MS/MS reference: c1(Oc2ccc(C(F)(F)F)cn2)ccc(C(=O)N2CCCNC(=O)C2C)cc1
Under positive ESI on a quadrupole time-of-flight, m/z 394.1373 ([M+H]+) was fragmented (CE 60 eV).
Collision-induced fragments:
m/z, rel_int, annotation
141.0580, 6, 
146.0216, 6, C6H3F3N+
169.0524, 4, C11H7NO+
190.0470, 5, 
210.0532, 5, C11H7F3N+
218.0418, 9, 
238.0485, 100, C12H7F3NO+
266.0433, 45, C13H7F3NO2+
Collision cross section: 183.6
